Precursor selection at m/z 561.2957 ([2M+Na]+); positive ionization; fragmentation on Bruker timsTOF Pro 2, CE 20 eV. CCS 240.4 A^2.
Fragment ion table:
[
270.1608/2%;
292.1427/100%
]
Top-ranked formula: C16H19N3O
